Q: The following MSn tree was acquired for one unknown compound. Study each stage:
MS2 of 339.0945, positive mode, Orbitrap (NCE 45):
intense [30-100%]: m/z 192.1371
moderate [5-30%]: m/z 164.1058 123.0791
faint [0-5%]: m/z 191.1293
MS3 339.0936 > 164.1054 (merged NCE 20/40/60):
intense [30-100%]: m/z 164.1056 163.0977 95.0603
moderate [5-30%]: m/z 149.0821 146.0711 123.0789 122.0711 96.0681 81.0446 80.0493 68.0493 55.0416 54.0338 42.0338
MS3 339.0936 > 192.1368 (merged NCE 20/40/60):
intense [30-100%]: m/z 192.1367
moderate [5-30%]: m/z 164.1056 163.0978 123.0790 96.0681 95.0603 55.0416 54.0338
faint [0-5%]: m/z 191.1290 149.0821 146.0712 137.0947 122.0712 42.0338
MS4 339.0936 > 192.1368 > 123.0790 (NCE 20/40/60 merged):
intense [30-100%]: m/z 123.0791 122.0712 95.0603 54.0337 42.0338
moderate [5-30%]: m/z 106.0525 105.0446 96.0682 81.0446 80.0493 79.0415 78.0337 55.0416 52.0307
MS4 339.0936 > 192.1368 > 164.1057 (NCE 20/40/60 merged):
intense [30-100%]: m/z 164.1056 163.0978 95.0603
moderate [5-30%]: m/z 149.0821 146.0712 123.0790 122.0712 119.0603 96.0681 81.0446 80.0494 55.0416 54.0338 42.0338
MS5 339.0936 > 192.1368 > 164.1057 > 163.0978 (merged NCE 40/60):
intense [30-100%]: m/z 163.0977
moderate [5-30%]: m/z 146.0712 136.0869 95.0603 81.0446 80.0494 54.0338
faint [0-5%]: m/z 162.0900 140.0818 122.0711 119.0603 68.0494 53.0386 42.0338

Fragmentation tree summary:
C14H19N4O2S2+ -(C6H7O2S2)-> C8H12N4+
C14H19N4O2S2+ -(C4H3O2S2)-> C10H16N4+ -(C4H7N)-> C6H9N3+
C14H19N4O2S2+ -(C4H3O2S2)-> C10H16N4+ -(C2H4)-> C8H12N4+ -(H)-> C8H11N4+
adduct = [M+H]+
formula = C14H18N4O2S2
smiles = Cc1nc(N2CCCC2)nc(C)c1NS(=O)(=O)c1cccs1
